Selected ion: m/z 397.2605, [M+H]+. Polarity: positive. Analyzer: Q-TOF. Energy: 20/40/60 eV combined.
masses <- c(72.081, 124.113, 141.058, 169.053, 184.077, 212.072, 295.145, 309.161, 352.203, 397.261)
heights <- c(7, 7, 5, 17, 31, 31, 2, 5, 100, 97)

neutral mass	396.2525
candidate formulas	C23H32N4O2 (+1.8 ppm), C13H30F2N10O2 (+2.8 ppm), C21H31F3N4 (+7.9 ppm); 43 CHNOPSFCl formulas within 10 ppm
formula	C23H32N4O2
groups	amide, methoxy, tertiary amine, benzene ring, pyridine, piperidine
name	N-({1-[2-(dimethylamino)ethyl]piperidin-4-yl}methyl)-5-(4-methoxyphenyl)pyridine-3-carboxamide
smiles	COc1ccc(-c2cncc(C(=O)NCC3CCN(CCN(C)C)CC3)c2)cc1
